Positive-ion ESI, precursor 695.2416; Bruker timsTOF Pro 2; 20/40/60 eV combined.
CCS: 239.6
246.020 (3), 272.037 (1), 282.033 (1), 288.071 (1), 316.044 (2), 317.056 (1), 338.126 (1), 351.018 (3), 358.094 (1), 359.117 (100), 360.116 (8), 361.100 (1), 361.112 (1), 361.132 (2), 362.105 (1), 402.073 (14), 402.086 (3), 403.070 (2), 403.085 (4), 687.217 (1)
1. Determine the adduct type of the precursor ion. [2M+Na]+
2. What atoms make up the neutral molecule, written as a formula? C15H20N4O3S
3. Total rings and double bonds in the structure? 8
4. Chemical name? 1-methanesulfonyl-N-(3-methyl-1H-indazol-6-yl)piperidine-3-carboxamide
5. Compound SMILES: Cc1n[nH]c2cc(NC(=O)C3CCCN(S(C)(=O)=O)C3)ccc12
